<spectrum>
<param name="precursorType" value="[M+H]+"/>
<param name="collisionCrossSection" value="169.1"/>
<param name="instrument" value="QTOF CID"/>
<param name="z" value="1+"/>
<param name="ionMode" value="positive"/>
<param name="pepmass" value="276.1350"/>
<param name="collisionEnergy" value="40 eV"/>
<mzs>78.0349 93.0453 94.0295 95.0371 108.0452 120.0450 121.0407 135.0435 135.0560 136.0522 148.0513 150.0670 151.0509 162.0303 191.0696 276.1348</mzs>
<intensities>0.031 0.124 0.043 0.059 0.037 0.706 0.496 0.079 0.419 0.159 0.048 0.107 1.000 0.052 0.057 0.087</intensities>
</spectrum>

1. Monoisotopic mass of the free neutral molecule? 275.1270
2. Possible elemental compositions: C14H17N3O3 (+2.7 ppm), C12H19F2N3S (+3.4 ppm), C11H21ClF3NO (+4.9 ppm), C12H14FN7 (-6.4 ppm); 17 CHNOPSFCl formulas within 10 ppm
3. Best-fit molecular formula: C14H17N3O3
4. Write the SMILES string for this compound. COCC1(Cc2nc(-c3ccncc3OC)no2)CC1
5. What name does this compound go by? 3-methoxy-4-(5-{[1-(methoxymethyl)cyclopropyl]methyl}-1,2,4-oxadiazol-3-yl)pyridine
